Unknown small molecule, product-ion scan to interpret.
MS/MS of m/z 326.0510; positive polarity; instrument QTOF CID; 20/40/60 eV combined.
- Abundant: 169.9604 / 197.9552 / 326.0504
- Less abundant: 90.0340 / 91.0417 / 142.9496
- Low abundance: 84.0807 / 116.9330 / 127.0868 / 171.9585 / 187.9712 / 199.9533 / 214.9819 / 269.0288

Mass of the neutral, [M+H]+ basis: 326.0510 - 1.0073 = 325.0437 Da
Allowing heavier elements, C13H16BrN3O2 fits at +3.5 ppm (RDBE 7).
Going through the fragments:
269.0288 C11H14BrN2O+, loss of C2H3NO
214.9819 C7H8BrN2O+, loss of C6H9NO
197.9552 C7H5BrNO+, loss of C6H12N2O
169.9604 C6H5BrN+, loss of C7H12N2O2
91.0417 C6H5N+, loss of C7H12BrN2O2
90.0340 C6H4N+, loss of C7H13BrN2O2
Product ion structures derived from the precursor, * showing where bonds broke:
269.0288 *CC(*)N(CC)C(=O)c1nc(C)ccc1Br
214.9819 *N(*)C(=O)c1nc(C)ccc1Br
197.9552 *C(=O)c1nc(C)ccc1Br
169.9604 *c1nc(C)ccc1Br
What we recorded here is 3-bromo-N-ethyl-6-methyl-N-(2-oxopyrrolidin-3-yl)pyridine-2-carboxamide, with formula C13H16BrN3O2 and SMILES CCN(C(=O)c1nc(C)ccc1Br)C1CCNC1=O.
